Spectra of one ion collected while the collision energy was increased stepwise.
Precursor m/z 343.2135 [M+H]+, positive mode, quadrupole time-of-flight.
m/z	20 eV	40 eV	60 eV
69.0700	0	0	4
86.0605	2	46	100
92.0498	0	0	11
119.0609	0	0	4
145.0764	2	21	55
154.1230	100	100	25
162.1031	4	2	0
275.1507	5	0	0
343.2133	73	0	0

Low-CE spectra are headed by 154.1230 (C9H16NO+); high-CE spectra are headed by 86.0605 (C4H8NO+).
1. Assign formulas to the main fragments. 154.1230 C9H16NO+, 145.0764 C9H9N2+, 92.0498 C6H6N+, 86.0605 C4H8NO+
2. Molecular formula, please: C19H26N4O2
3. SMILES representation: CC(NC(=O)C1COCCN1C1CCCC1)c1nc2ccccc2[nH]1
